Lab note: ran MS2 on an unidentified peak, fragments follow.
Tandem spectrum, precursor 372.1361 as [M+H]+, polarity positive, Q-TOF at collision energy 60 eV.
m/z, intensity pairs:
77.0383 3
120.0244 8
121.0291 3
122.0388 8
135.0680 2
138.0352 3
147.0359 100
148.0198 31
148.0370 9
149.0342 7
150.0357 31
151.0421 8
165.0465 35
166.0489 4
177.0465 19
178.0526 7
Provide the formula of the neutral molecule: C19H18FN3O4
Identify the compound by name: 2-(7-fluoro-4-oxo-3,4-dihydroquinazolin-3-yl)-N-[2-(2-methoxyphenoxy)ethyl]acetamide
Q: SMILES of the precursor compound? COc1ccccc1OCCNC(=O)Cn1cnc2cc(F)ccc2c1=O
